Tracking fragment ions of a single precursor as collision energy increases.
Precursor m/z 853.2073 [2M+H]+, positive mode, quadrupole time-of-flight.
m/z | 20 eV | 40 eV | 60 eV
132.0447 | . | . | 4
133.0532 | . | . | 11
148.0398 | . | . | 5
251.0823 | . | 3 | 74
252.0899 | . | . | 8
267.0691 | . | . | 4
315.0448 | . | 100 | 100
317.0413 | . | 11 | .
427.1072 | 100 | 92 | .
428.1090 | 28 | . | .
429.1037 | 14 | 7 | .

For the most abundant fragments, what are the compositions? 427.1072 C20H19N4O5S+. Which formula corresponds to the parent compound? C20H18N4O5S. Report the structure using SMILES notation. Cc1noc(NS(=O)(=O)c2ccc(NC(=O)COc3ccccc3C#N)cc2)c1C.
